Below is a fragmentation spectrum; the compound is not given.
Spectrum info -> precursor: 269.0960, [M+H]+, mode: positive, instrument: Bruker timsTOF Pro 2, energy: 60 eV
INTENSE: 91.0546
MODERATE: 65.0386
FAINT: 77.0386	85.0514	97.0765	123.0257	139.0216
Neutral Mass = 268.0882
Precursor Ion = C12H17N2O3S+
Fragments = 91.0546 C7H7+
Formula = C12H16N2O3S
Rdbe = 6
Groups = lactam, sulfonamide, benzene ring
Smiles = Cc1ccc(S(=O)(=O)N2CCNC(=O)CC2)cc1
